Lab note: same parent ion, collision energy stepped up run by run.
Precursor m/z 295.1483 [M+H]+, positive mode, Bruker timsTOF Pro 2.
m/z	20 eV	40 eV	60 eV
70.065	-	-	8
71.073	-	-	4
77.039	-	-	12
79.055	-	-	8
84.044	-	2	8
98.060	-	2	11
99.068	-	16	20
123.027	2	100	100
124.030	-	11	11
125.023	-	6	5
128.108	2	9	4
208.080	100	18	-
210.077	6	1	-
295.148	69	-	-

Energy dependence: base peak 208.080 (C11H14NOS+) at low CE -> 123.027 (C7H7S+) at high CE.
FORMULA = C15H22N2O2S
SMILES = CC(CNC(=O)CSc1ccccc1)N1CCOCC1
